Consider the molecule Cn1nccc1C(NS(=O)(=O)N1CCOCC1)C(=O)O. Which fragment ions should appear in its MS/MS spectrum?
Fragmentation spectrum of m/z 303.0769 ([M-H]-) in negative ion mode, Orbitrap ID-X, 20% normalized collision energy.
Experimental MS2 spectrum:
150.0232 (100, C4H8NO3S-), 64.9703 (18, HO2S-), 172.0189 (6, C5H6N3O2S-), 216.0086 (3, C6H6N3O4S-)
